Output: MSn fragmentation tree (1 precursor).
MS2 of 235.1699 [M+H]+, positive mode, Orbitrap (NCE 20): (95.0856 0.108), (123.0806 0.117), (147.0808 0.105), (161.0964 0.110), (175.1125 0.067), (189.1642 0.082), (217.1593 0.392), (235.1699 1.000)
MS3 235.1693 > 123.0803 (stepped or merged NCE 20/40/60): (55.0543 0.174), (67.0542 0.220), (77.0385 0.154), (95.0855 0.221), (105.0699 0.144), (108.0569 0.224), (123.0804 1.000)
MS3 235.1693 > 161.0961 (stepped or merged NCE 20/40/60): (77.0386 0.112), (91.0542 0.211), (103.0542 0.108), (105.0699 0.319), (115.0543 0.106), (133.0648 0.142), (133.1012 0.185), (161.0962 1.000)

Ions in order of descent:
C15H23O2+ -(C7H12O)-> C8H11O+
C15H23O2+ -(C4H10O)-> C11H13O+
Question: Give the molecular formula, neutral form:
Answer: C15H22O2
Question: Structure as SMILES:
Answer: CC1CCC2C(C(=O)O)=CC3CC(C)(C)CC132
Question: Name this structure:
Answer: (1s,3as,5ar,8as)-1,7,7-Trimethyl-1,2,3,3a,5a,6,7,8-Octahydrocyclopenta[c]pentalene-4-Carboxylic Acid
